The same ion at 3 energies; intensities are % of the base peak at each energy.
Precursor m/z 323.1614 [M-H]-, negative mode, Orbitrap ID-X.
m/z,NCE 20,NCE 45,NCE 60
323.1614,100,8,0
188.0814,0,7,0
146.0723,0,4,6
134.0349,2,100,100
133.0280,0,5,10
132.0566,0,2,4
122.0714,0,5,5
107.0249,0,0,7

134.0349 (C6H4N3O-) becomes the base peak at high energy, while 323.1614 (C17H19N6O-) holds that role at low energy.
{"fragments": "134.0349 C6H4N3O-", "formula": "C17H20N6O", "smiles": "CCc1cc(N2CCC(n3c(=O)[nH]c4cccnc43)CC2)ncn1"}
